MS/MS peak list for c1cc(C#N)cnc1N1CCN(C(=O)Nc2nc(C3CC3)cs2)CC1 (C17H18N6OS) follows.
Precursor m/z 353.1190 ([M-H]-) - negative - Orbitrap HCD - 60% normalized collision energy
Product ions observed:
50.003:3 "C3N-", 91.030:12 "C5H3N2-", 103.030:3 "C6H3N2-", 105.045:6 "C6H5N2-", 118.041:100 "C6H4N3-", 131.049:6 "C7H5N3-", 132.056:7 "C7H6N3-", 139.033:3 "C6H7N2S-", 158.072:3 "C9H8N3-", 163.039:2, 187.098:24 "C10H11N4-"
